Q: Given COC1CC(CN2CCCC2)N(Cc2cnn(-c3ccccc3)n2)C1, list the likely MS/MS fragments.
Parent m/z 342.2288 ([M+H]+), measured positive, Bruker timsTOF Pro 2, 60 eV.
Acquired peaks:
{"productMz": [77.0386, 98.0602, 102.0468, 103.0547, 131.0605, 158.0719],
 "y": [20, 4, 2, 100, 3, 54],
 "label": ["C6H5+", "C5H8NO+", "", "", "", "C9H8N3+"]}
Ion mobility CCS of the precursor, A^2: 179.3
